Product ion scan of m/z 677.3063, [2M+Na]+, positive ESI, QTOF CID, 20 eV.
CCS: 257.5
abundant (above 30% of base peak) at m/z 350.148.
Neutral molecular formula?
C18H21N3O3
What's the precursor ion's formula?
C36H42N6NaO6+
